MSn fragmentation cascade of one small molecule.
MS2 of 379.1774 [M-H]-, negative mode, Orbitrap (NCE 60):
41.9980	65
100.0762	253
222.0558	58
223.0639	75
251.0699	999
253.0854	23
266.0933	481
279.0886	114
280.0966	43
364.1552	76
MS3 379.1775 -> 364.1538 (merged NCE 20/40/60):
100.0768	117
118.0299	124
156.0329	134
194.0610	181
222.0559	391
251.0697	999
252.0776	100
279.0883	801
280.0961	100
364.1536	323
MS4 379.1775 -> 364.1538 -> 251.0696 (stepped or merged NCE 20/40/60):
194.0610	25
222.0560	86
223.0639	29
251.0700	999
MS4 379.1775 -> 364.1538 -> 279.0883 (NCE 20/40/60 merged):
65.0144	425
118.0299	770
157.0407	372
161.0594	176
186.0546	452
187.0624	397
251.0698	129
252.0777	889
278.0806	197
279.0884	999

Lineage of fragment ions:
C21H23N4O3- -(CH3)-> C20H20N4O3- -(C6H11NO)-> C14H9N3O2-
C21H23N4O3- -(CH3)-> C20H20N4O3- -(C5H9O)-> C15H11N4O2-
Q: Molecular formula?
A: C21H24N4O3
Q: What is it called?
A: 2-(4-methoxyphenyl)-7-(3-methylbutanoyl)-5,6,7,8-tetrahydropyrazolo[1,5-a]pyrido[4,3-d]pyrimidin-9(1H)-one
Q: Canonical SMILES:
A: c1cc(OC)ccc1-c1cc2nc3c(c(=O)n2[nH]1)CN(C(=O)CC(C)C)CC3
